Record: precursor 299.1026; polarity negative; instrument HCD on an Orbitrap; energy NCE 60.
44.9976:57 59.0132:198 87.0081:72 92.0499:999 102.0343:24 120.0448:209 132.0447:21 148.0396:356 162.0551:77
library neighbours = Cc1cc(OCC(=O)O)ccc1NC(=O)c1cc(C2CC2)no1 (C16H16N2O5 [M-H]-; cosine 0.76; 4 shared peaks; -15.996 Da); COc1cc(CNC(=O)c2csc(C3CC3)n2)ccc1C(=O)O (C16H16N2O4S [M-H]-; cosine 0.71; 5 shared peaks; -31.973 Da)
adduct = [M-H]-
formula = C16H16N2O4
fragments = 162.0551 C9H8NO2-, 148.0396 C8H6NO2-, 120.0448 C7H6NO-, 92.0499 C6H6N-, 59.0132 C2H3O2-
smiles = O=C(Nc1ccccc1)C(O)C(O)C(=O)Nc1ccccc1
